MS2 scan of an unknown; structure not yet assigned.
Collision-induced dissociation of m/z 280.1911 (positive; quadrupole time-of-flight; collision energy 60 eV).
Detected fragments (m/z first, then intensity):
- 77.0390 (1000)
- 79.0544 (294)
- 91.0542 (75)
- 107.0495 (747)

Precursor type [M+H]+; M(neutral) = 280.1911 - 1.0073 = 279.1838 Da.
Elemental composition C16H25NO3 (+1.4 ppm, RDBE 5), picked from 8 formulas within 10 ppm.
The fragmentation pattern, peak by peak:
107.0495 C7H7O+, loss of C9H19NO2
91.0542 C7H7+, loss of C9H19NO3; benzyl/tropylium
79.0544 C6H7+, loss of C10H19NO3
77.0390 C6H5+, loss of C10H21NO3; phenyl
Proposed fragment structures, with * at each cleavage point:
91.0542 *Cc1cccc(*)c1
79.0544 *c1cccc(*)c1
77.0390 *c1cccc(*)c1
Assigned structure CC(C)COc1cccc(CNC(C(=O)O)C(C)C)c1; molecular formula C16H25NO3.
